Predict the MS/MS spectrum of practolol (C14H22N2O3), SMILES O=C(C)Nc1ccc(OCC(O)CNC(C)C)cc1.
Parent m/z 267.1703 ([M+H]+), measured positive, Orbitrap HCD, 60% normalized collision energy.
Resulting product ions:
m/z 56.0494 intensité 100 C3H6N+
m/z 94.0650 intensité 90 C6H8N+
m/z 120.0807 intensité 67 C8H10N+
m/z 122.0600 intensité 64 C7H8NO+
m/z 93.0572 intensité 58 C6H7N+
m/z 148.0757 intensité 41 C9H10NO+
m/z 58.0650 intensité 35 C3H8N+
m/z 72.0806 intensité 33 C4H10N+
m/z 74.0599 intensité 31 C3H8NO+
m/z 108.0443 intensité 22 C6H6NO+
m/z 118.0650 intensité 21 C8H8N+
m/z 103.0541 intensité 15 C8H7+
m/z 178.0866 intensité 14 C10H12NO2+
m/z 110.0600 intensité 11 C6H8NO+
m/z 136.0757 intensité 11 C8H10NO+
m/z 130.0652 intensité 11 C9H8N+
m/z 95.0490 intensité 11 C6H7O+
m/z 43.0178 intensité 10 C2H3O+
m/z 131.0492 intensité 9 C9H7O+
